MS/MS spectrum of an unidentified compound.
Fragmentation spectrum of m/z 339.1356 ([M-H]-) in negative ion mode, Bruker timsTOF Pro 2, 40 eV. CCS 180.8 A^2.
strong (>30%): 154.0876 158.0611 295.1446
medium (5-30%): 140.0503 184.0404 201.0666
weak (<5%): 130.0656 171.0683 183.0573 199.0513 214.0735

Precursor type [M-H]-; M(neutral) = 339.1356 + 1.0073 = 340.1429 Da.
Neutral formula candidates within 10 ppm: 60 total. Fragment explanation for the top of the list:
C12H20N8O2S -0.3 ppm, 100%
C19H20N2O4 +1.7 ppm, 100%
C9H18F2N8O4 +2.8 ppm, 99%
C13H21N6O3P +4.7 ppm, 100%
C12H17FN8O3 +6.2 ppm, 100%
Coverage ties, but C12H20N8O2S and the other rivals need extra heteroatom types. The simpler C19H20N2O4 is right (+1.7 ppm; RDBE 11).
Observed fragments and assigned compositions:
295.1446 C18H19N2O2-, loss of carbon dioxide (CO2)
201.0666 C11H9N2O2-, loss of C8H10O2
199.0513 C11H7N2O2-, loss of C8H12O2
184.0404 C11H6NO2-, loss of C8H13NO2
158.0611 C10H8NO-, loss of C9H11NO3
154.0876 C8H12NO2-, loss of C11H7NO2
140.0503 C10H6N-, loss of C9H13NO4
The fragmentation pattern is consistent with Cc1c(C(=O)N2CC3CCCC3(C(=O)O)C2)c(O)nc2ccccc12, formula C19H20N2O4.
This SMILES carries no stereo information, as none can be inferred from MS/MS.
